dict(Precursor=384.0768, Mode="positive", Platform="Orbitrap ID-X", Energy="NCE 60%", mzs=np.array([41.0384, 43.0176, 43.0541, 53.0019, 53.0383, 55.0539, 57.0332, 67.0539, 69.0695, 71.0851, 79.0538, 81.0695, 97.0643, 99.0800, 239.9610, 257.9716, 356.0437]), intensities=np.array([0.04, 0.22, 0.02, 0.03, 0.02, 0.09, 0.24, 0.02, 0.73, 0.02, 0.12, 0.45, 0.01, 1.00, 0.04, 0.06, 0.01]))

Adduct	[M+H]+
Neutral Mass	383.0691
Precursor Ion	C18H20Cl2NO4+
Fragments	257.9716 C10H6Cl2NO3+; 99.0800 C6H11O+; 81.0695 C6H9+; 79.0538 C6H7+; 69.0695 C5H9+; 57.0332 C3H5O+; 55.0539 C4H7+; 43.0176 C2H3O+
Formula	C18H19Cl2NO4
Rdbe	9
Groups	ester, benzene ring, pyridine, aryl chloride
Smiles	c1(=O)c(C(=O)OCC)cn(CC2CCOCC2)c2cc(Cl)cc(Cl)c12
Name	ethyl 5,7-dichloro-1-[(oxan-4-yl)methyl]-4-oxo-1,4-dihydroquinoline-3-carboxylate
